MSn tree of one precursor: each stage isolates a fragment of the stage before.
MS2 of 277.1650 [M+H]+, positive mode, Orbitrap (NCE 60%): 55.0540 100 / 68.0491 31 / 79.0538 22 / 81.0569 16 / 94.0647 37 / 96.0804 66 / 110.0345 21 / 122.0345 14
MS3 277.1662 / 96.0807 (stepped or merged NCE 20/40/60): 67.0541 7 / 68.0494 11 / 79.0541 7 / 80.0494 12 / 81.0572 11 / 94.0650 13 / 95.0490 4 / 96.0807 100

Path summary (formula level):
C14H21N4O2+, minus C8H11N3O2 gives C6H10N+
What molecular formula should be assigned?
C14H20N4O2
Which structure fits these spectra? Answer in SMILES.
O=C(Nc1cnn(CC2CC2)c1)N1CC(O)C2(CC2)C1
